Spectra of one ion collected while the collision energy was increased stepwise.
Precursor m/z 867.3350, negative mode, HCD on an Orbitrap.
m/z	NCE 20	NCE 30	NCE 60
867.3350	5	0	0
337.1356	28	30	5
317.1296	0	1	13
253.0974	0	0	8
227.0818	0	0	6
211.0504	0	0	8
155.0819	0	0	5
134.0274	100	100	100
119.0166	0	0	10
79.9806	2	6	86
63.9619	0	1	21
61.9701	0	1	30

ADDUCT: [M-H]-
FRAGMENTS: 119.0166 C4H7O2S-, 79.9806 H2NO2S-, 63.9619 O2S-, 61.9701 NOS-
FORMULA: C40H52F4N6O9S
NAME: Voxilaprevir
SMILES: CCC1C2CN(C(=O)C(C(C)(C)C)NC(=O)OC3CC3CCCCC(F)(F)c3nc4ccc(OC)cc4nc3O2)C1C(=O)NC1(C(=O)NS(=O)(=O)C2(C)CC2)CC1C(F)F
